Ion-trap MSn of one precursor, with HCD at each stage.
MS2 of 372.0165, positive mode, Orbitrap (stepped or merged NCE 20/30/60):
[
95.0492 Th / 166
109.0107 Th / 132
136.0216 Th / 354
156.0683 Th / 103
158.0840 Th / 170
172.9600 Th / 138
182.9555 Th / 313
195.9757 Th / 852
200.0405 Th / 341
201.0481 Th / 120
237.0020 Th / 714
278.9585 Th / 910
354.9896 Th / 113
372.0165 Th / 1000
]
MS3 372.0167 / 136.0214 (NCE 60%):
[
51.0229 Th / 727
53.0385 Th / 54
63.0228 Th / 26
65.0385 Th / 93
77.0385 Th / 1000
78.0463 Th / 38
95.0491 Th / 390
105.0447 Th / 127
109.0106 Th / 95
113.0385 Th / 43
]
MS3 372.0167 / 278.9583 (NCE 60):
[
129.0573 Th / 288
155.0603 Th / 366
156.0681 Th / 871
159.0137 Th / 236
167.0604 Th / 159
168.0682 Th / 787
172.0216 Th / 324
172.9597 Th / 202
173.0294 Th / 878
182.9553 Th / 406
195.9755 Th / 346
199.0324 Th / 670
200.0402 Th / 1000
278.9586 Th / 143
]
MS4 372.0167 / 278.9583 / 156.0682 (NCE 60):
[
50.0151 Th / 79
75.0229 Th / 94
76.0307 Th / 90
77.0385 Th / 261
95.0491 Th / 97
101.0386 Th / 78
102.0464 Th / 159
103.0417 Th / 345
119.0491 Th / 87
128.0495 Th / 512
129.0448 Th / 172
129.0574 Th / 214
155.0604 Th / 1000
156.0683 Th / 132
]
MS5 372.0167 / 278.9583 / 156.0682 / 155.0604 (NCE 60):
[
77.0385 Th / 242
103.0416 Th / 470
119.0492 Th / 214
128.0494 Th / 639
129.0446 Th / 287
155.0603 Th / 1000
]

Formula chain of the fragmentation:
C17H15BrN3S+, minus C10H9BrN2 gives C7H6NS+
C17H15BrN3S+, minus C6H7N gives C11H8BrN2S+, minus CBrS gives C10H8N2+, minus H gives C10H7N2+
adduct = [M+H]+
formula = C17H14BrN3S
smiles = Cc1c(C(=S)Nc2ccccc2)cnn1-c1ccc(Br)cc1
name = 1-(4-bromophenyl)-5-methyl-N-phenyl-1H-pyrazole-4-carbothioamide
